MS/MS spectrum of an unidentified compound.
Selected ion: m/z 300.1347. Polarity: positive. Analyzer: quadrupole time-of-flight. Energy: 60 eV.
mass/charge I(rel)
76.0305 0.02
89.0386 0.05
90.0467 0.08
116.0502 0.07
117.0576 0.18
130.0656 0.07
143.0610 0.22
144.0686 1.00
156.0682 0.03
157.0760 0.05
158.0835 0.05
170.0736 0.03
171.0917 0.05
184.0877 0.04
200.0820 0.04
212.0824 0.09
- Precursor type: [M+H]+
- So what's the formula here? C16H17N3O3
- What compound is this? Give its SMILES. COC(=O)CN(C(=O)c1ccc(-n2ccnc2)cc1)C1CC1
